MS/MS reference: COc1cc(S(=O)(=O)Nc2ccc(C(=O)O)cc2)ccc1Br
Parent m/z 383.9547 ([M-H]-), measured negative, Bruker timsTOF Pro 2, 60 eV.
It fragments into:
# high (>30%)
78.919 [Br-]
# mid (5-30%)
92.049 [C6H6N-]	153.059	169.938 [C6H3BrO-]	180.047	181.053	185.932	220.959
# low (<5%)
90.035 [C6H4N-]	91.019 [C6H3O-]	92.053	142.030	154.980	168.046	196.038	219.001	233.904	260.976
